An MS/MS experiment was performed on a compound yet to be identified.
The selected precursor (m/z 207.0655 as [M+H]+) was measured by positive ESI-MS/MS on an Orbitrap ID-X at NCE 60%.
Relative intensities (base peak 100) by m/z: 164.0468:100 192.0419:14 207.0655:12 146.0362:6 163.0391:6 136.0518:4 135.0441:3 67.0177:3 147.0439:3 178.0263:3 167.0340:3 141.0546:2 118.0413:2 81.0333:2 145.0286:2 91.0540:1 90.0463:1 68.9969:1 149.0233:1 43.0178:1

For [M+H]+ the neutral molecule weighs 207.0655 - 1.0073 = 206.0582.
A 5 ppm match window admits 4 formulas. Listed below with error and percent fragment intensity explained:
C11H10O4 +1.5 ppm, 100%
C9H12F2OS +2.6 ppm, 86%
C8H11FO5 -4.0 ppm, 6%
C12H6N4 -5.0 ppm, 2%
The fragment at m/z 146.0362 argues against C9H12F2OS, since only C11H10O4 gives a fit, namely C9H6O2+.
The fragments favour C11H10O4 (+1.5 ppm; RDBE 7).
Fragments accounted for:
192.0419 C10H8O4+, loss of a methyl radical (CH3)
164.0468 C9H8O3+, loss of C2H3O
163.0391 C9H7O3+, loss of C2H4O
147.0439 C9H7O2+, loss of C2H4O2
146.0362 C9H6O2+, loss of C2H5O2
135.0441 C8H7O2+, loss of C3H4O2
Portions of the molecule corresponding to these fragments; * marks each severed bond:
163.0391 *c1cc(O)c2c(=O)cc(*)oc2c1
Biosynthetic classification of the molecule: Polyketides > Chromanes > Chromones
The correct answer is Eugenin, C11H10O4, SMILES COc1cc(O)c2c(=O)cc(C)oc2c1.
